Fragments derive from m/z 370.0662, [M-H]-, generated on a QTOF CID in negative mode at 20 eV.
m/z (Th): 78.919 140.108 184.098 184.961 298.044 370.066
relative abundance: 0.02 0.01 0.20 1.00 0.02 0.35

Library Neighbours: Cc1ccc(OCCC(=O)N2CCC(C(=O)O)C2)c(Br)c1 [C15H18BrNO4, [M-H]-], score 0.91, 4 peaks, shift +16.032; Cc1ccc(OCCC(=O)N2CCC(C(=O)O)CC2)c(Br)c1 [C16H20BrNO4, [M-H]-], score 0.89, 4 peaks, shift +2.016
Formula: C16H22BrNO4
Fragments: 184.961 C7H6BrO-, 184.098 C9H14NO3-
Diagnostic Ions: 78.919 = bromide
Smiles: Cc1ccc(OC(C)C(=O)NC(CC(C)C)C(=O)O)c(Br)c1
